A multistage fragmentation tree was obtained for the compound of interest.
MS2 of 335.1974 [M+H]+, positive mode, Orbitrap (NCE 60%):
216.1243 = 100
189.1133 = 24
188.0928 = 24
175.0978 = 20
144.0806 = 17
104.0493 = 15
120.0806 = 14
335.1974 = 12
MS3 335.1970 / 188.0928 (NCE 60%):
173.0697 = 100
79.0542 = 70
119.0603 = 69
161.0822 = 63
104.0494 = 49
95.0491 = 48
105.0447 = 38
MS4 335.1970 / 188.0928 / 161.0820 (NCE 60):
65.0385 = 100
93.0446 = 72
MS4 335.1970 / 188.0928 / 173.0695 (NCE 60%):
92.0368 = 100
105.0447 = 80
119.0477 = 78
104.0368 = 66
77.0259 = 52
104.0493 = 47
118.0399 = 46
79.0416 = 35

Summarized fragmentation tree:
C19H23N6+, minus C10H13N gives C9H10N5+, minus CHN gives C8H9N4+
C19H23N6+, minus C10H13N gives C9H10N5+, minus CH3 gives C8H7N5+
Formula: C19H22N6
Smiles: c1ccc(N2CCN(c3c4c(nc5ncnn35)CCCC4)CC2)cc1
